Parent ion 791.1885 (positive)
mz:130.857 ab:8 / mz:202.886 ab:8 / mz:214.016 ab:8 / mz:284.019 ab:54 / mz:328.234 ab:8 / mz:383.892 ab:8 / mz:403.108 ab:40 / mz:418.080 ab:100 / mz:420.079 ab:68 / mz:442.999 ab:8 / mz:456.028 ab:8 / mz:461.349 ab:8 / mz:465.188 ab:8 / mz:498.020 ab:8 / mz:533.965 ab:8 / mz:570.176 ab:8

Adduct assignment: [2M+H]+. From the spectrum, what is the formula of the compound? C17H19Cl2N5O2. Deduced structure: CN(Cc1nnc[nH]1)C(=O)C1CCCN(C(=O)c2ccc(Cl)c(Cl)c2)C1. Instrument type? Bruker timsTOF Pro 2. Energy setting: 60 eV. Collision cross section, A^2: 259.8.
